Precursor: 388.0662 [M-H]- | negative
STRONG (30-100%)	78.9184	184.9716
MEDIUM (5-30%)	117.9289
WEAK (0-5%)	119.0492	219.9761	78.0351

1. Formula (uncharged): C18H20BrN3O2
2. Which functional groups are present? amide, benzene ring, morpholine, pyrazole, aryl bromide
3. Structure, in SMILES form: CC1CN(C(=O)c2[nH]nc(C3CC3)c2Br)CC(c2ccccc2)O1
4. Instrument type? Bruker timsTOF Pro 2
5. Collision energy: 60 eV
6. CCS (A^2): 266.4
